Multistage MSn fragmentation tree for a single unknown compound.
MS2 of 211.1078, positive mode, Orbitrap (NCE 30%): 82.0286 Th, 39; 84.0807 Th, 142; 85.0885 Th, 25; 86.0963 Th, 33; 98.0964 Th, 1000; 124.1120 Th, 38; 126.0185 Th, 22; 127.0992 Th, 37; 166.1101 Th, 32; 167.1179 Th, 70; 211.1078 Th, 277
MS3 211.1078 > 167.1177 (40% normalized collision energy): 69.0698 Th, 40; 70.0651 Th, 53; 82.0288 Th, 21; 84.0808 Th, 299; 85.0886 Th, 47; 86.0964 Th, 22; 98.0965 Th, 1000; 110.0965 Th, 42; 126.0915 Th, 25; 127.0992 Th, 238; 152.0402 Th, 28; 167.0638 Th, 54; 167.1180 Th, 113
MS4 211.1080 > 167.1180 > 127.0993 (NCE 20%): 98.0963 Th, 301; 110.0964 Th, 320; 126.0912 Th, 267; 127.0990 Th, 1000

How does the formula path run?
C10H15N2O3+ -(CO2)-> C9H15N2O+ -(C2H2N)-> C7H13NO+
1. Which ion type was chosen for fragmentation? [M+H]+
2. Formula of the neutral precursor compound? C10H14N2O3
3. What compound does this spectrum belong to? 5-(Piperidin-1-ylmethyl)isoxazole-3-carboxylic acid
4. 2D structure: C1CCCN(Cc2cc(C(=O)O)no2)C1
